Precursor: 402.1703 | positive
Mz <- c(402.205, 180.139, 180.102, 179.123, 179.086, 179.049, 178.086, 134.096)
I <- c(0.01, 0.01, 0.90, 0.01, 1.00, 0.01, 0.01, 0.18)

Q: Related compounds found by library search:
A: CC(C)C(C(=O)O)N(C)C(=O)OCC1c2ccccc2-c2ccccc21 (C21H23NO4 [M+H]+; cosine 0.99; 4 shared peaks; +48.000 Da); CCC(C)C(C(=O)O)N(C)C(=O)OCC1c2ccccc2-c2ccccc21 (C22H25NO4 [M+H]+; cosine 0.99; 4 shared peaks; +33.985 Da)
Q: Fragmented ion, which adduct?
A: [M+H]+
Q: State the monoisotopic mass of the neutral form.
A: 401.1627
Q: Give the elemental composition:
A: C25H23NO4
Q: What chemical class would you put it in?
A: Carboxylic acids and derivatives / Amino acids, peptides, and analogues
Q: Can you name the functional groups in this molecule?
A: carboxylic acid, carbamate, benzene ring
Q: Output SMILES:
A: c1ccc2c(c1)C(COC(=O)N(C)C(Cc1ccccc1)C(=O)O)c1ccccc1-2
Q: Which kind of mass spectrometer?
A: Orbitrap ID-X
Q: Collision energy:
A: NCE 15
